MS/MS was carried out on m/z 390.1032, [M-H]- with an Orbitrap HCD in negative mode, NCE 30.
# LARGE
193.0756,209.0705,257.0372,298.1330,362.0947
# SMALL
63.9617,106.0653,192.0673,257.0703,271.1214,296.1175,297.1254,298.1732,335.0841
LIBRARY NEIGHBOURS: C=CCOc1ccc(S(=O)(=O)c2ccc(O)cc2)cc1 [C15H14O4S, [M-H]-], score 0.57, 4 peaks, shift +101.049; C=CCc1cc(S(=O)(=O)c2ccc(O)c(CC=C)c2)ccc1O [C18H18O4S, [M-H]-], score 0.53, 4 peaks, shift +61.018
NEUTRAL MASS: 391.1103
CANDIDATE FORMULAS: C20H23ClNO3P (+0.2 ppm), C20H17N5O2S (+0.5 ppm), C12H25Cl2FN5O2P (-0.6 ppm), C16H26Cl2F3NS (-2.6 ppm); 71 CHNOPSFCl formulas within 5 ppm
FORMULA: C20H17N5O2S
SMILES: Cc1ccccc1NS(=O)(=O)c1ccc(-c2ccc(-n3cnnn3)cc2)cc1
NAME: N-(2-methylphenyl)-4'-(1H-tetrazol-1-yl)biphenyl-4-sulfonamide
